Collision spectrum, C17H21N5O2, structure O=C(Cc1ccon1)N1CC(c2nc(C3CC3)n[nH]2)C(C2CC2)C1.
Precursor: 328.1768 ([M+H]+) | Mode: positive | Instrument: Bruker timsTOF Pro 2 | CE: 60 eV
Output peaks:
Mz = [82.029,110.072,123.079,136.088,148.088,160.088,174.103,190.135]
int = [46,63,52,77,100,91,45,84]
assignment = ["C4H4NO+","C5H8N3+","C8H11O+","C7H10N3+","C8H10N3+","C9H10N3+","C10H12N3+","C11H16N3+"]
